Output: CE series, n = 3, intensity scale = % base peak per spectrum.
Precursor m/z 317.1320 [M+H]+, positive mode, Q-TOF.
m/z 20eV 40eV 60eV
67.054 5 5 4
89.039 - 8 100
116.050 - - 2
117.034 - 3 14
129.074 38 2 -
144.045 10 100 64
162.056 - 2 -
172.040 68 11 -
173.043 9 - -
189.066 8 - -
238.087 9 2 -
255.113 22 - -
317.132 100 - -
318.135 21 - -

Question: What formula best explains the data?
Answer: C17H20N2O2S
Question: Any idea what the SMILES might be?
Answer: c1c(C(=O)NC2CCCC2SCC)[nH]c(=O)c2ccccc12
Question: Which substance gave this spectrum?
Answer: N-[2-(ethylsulfanyl)cyclopentyl]-1-oxo-1,2-dihydroisoquinoline-3-carboxamide
